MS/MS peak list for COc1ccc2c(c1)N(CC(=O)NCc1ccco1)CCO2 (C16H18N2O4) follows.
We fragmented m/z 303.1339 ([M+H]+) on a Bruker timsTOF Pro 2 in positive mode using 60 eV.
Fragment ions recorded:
**INTENSE (>30%)** 81.0335 [C5H5O+] 123.0441 [C7H7O2+] 135.0318 [C7H5NO2+] 150.0554 [C8H8NO2+]
**MODERATE (5-30%)** 77.0387 [C6H5+] 95.0493 [C6H7O+] 101.0386 [C8H5+] 102.0460 [C8H6+] 107.0367 [C6H5NO+] 108.0205 [C6H4O2+] 137.0597 [C8H9O2+] 163.0636 [C9H9NO2+] 178.0864 [C10H12NO2+]
**FAINT (<5%)** 79.0416 [C5H5N+] 106.0652 [C7H8N+] 120.0450 [C7H6NO+] 122.0602 [C7H8NO+] 149.0468 [C8H7NO2+] 162.0549 [C9H8NO2+] 164.0683
Collision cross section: 171.2
